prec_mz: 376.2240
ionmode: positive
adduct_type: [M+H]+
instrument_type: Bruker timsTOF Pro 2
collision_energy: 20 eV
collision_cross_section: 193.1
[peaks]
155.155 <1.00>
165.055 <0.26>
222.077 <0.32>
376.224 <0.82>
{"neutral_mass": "375.2158", "formula": "C20H29N3O4", "fragments": "222.077 C11H12NO4+; 165.055 C9H9O3+; 155.155 C9H19N2+", "smiles": "COc1ccc(C(=O)NCC(=O)N2CC3CCCCN3CC2C)cc1OC"}
